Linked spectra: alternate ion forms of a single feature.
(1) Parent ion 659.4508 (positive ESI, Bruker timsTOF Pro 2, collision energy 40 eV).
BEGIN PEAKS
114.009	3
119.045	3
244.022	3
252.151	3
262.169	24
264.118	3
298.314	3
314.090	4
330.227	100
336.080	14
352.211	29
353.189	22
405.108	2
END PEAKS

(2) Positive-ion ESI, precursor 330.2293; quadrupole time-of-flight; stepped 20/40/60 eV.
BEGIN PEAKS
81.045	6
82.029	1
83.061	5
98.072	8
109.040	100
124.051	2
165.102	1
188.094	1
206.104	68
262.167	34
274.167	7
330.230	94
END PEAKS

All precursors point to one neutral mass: 329.2218 from 659.4508 as [2M+H]+, 329.2220 from 330.2293 as [M+H]+.
Suggest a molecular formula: C18H27N5O. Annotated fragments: from the [2M+H]+ precursor, 330.227 C18H28N5O+; 262.169 C13H20N5O+. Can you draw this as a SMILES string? Cc1c(NC(=O)c2cnn(C(C)(C)C)c2C)cnn1C1CCCC1.
